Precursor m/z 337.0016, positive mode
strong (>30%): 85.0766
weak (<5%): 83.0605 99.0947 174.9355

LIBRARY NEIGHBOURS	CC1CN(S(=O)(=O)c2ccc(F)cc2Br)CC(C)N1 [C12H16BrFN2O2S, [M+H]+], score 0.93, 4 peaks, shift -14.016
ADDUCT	[M+H]+
FORMULA	C11H14BrFN2O2S
NAME	1-(2-bromo-4-fluorobenzenesulfonyl)-3-methylpiperazine
SMILES	CC1CN(S(=O)(=O)c2ccc(F)cc2Br)CCN1
INSTRUMENT	Bruker timsTOF Pro 2
COLLISION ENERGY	40 eV
CCS	159.5
